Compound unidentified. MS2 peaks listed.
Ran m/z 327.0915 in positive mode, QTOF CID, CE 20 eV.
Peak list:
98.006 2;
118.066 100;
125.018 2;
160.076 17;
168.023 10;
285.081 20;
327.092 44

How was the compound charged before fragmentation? [M+H]+
Which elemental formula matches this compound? C16H14N4O2S
Structure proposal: CC(=O)N1c2ccccc2CC1c1nc(Cc2cncs2)no1
